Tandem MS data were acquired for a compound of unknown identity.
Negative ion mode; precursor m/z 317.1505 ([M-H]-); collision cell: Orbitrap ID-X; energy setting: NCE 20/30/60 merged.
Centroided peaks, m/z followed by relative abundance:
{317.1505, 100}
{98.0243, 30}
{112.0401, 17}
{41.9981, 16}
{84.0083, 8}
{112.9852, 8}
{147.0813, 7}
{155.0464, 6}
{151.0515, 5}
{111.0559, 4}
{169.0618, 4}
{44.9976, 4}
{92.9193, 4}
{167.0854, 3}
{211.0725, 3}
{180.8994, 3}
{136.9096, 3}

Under [M-H]-, neutral M equals 317.1505 + 1.0073 = 318.1578 Da.
Of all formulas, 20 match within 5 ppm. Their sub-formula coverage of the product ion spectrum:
C17H22N2O4 -0.6 ppm, 77%
C12H23ClN6O2 +2.1 ppm, 77%
C11H23N6O3P +2.7 ppm, 75%
C10H22N8O2S -2.7 ppm, 75%
C14H23FN2O5 -4.2 ppm, 77%
Result: C17H22N2O4 (-0.6 ppm, RDBE 8). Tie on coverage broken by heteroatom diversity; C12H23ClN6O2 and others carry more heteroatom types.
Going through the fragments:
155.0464 C6H7N2O3-, loss of C11H14O
151.0515 C7H7N2O2-, loss of C10H14O2
147.0813 C10H11O-, loss of C7H10N2O3
112.0401 C5H6NO2-, loss of C12H15NO2
111.0559 C5H7N2O-, loss of C12H14O3
98.0243 C4H4NO2-, loss of C13H17NO2
41.9981 CNO-, loss of C16H21NO3; cyanate
Fragment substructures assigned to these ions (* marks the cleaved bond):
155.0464 *NC(=O)CN1C(=O)CCC1=O
147.0813 *C(C)(O)CCc1ccccc1
112.0401 *CN1C(=O)CCC1=O
98.0243 *N1C(=O)CCC1=O
Compound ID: 2-(2,5-dioxopyrrolidin-1-yl)-N-(2-hydroxy-2-methyl-4-phenylbutyl)acetamide; molecular formula C17H22N2O4; SMILES OC(C)(CCc1ccccc1)CNC(=O)CN1C(=O)CCC1=O
